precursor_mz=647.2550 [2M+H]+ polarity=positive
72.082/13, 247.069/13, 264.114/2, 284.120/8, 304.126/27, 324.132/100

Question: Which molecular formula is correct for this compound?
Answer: C16H16F3N3O
Question: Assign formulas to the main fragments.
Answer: 324.132 C16H17F3N3O+, 304.126 C16H16F2N3O+, 72.082 C4H10N+
Question: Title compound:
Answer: 5-{[(1-cyclopropyl-5-oxopyrrolidin-3-yl)methyl]amino}-2-(trifluoromethyl)benzonitrile
Question: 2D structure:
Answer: N#Cc1cc(NCC2CC(=O)N(C3CC3)C2)ccc1C(F)(F)F
Question: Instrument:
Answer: Bruker timsTOF Pro 2
Question: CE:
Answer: 40 eV
Question: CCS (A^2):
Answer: 235.5
